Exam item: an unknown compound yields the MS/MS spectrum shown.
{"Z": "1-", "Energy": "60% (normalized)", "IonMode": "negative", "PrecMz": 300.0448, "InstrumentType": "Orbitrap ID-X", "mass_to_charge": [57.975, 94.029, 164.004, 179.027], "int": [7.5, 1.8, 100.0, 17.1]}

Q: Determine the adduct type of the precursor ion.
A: [M-H]-
Q: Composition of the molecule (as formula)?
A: C14H11N3O3S
Q: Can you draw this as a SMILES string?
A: COc1ccc2nc(Nc3ncccc3C(=O)O)sc2c1
